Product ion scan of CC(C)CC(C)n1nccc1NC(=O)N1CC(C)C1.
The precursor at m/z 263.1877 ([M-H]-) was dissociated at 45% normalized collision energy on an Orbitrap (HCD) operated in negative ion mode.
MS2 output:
| m/z | rel. int. |
|---|---|
| 41.9980 | 289 |
| 108.0197 | 999 |
| 179.0930 | 120 |
| 191.1292 | 35 |
| 221.1398 | 41 |
| 263.1867 | 38 |
